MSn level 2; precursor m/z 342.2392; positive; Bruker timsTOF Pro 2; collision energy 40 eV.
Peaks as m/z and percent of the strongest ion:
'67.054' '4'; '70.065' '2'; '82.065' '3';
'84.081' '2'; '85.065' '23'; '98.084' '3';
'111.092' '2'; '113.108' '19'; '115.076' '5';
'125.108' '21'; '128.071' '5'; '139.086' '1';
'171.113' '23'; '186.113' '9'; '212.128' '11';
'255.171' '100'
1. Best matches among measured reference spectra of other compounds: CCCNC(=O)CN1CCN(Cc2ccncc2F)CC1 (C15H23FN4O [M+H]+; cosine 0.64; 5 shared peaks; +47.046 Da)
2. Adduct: [M+H]+
3. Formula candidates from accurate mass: C17H31N3O4 (+1.4 ppm), C20H30F3N (-3.3 ppm), C20H33ClFN (+9.9 ppm); 19 CHNOPSFCl formulas within 10 ppm
4. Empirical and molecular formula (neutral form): C17H31N3O4
5. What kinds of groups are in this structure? amide; tertiary amine; piperazine
6. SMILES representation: N1(C(C)C(=O)NC(C)C)CCN(C(=O)COCC2CCCO2)CC1
7. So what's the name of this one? 2-(4-{2-[(oxolan-2-yl)methoxy]acetyl}piperazin-1-yl)-N-(propan-2-yl)propanamide
